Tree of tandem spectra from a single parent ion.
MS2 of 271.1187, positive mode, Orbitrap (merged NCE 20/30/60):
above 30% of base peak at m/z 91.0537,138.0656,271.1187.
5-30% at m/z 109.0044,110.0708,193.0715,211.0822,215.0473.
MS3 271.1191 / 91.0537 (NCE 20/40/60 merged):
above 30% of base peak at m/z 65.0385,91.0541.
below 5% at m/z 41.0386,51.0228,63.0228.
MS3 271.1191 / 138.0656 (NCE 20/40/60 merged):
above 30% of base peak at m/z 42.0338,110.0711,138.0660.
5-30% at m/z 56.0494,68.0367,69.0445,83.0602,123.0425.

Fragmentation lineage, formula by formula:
C14H15N4O2+, minus C7H8N4O2 gives C7H7+
{"adduct": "[M+H]+", "formula": "C14H14N4O2", "smiles": "Cn1cnc2c1c(=O)n(Cc1ccccc1)c(=O)n2C", "name": "1-Benzyltheobromine"}
